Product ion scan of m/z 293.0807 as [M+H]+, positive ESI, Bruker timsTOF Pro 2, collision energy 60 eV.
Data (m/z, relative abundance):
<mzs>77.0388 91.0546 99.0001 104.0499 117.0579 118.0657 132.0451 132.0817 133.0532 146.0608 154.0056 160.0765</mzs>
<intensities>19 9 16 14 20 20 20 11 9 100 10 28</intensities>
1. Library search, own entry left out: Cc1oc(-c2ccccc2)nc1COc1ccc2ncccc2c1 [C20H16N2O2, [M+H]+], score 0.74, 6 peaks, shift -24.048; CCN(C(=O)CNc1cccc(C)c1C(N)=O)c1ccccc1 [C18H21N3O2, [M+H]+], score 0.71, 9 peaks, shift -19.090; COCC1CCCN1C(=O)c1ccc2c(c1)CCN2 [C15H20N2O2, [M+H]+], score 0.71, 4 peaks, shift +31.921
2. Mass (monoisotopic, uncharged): 292.0727
3. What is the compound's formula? C13H13ClN4O2
4. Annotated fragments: 160.0765 C10H10NO+, 146.0608 C9H8NO+, 118.0657 C8H8N+
5. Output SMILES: CC1CN(C(=O)Cn2ccnn2)c2cccc(Cl)c2O1
